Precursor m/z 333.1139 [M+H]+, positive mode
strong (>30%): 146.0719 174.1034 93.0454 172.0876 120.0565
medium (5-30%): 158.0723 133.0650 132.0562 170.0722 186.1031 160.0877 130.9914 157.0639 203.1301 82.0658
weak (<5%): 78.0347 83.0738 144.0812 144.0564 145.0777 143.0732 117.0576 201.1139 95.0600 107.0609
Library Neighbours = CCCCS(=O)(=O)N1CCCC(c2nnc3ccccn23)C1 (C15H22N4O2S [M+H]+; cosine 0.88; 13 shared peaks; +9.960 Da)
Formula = C14H16N6O2S
Fragments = 174.1034 C10H12N3+, 172.0876 C10H10N3+, 146.0719 C8H8N3+
Groups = sulfonamide, pyridine, piperidine, imidazole
Smiles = O=S(=O)(c1c[nH]cn1)N1CCCC(c2nnc3ccccn23)C1
Name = 1-(1H-imidazole-4-sulfonyl)-3-{[1,2,4]triazolo[4,3-a]pyridin-3-yl}piperidine
Instrument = Bruker timsTOF Pro 2
Collision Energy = 60 eV
Ccs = 170.7
